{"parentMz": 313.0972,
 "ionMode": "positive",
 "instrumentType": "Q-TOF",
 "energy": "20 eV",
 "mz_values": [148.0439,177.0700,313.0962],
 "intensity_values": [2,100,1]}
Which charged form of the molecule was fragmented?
[M+H]+
Which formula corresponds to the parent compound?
C12H16N4O4S
Major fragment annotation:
177.0700 C6H13N2O2S+
For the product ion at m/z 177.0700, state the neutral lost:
C6H4N2O2
SMILES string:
o1cccc1-c1noc(CN2CCC(S(N)(=O)=O)CC2)n1
